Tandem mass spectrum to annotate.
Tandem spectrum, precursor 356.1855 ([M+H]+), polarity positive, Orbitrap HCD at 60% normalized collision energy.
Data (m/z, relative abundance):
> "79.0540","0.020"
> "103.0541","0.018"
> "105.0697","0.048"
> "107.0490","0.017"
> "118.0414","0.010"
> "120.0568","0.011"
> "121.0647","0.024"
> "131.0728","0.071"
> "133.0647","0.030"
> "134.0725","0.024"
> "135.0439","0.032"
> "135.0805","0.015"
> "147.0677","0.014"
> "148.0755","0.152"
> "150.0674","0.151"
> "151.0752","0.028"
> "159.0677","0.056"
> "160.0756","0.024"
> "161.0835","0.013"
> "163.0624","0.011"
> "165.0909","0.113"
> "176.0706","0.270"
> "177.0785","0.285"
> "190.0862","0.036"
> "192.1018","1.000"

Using [M+H]+, the arithmetic 356.1855 - 1.0073 gives 355.1782 Da for M.
Note: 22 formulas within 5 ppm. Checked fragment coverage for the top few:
C21H25NO4 -0.4 ppm, 100%
C16H26ClN5O2 +2.0 ppm, 100%
C14H25N7O2S -2.3 ppm, 100%
C15H26N5O3P +2.5 ppm, 100%
Rather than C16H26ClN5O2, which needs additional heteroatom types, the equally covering C21H25NO4 is selected (-0.4 ppm, RDBE 10).
Going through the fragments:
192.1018 C11H14NO2+, loss of C10H12O2
177.0785 C10H11NO2+, loss of C11H15O2
176.0706 C10H10NO2+, loss of C11H16O2
165.0909 C10H13O2+, loss of C11H13NO2
150.0674 C9H10O2+, loss of C12H16NO2
148.0755 C9H10NO+, loss of C12H16O3
131.0728 C9H9N+, loss of C12H17O4
Final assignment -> Rotundine, C21H25NO4, COc1cc2c(cc1OC)C1Cc3ccc(OC)c(OC)c3CN1CC2
